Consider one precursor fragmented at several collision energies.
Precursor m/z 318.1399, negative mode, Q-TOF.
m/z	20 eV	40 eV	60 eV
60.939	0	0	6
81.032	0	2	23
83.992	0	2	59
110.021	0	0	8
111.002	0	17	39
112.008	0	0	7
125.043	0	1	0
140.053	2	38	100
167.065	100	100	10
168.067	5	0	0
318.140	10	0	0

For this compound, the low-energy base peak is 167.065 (C8H11N2S-) and the high-energy base peak is 140.053 (C7H10NS-).
Q: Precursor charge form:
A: [M-H]-
Q: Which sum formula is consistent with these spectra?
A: C15H21N5OS
Q: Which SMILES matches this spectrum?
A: CC(C)n1ccc(NC(=O)Nc2nc3c(s2)CCC3(C)C)n1
